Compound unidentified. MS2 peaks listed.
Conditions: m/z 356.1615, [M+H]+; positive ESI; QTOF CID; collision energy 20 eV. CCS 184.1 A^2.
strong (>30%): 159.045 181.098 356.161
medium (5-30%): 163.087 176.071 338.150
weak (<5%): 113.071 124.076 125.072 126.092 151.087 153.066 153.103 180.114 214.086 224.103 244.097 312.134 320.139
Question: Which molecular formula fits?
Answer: C19H21N3O4
Question: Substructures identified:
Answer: amide; benzene ring; furan; pyrazole
Question: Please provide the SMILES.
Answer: CCn1cc(OC2COCC2NC(=O)c2oc3ccccc3c2C)cn1
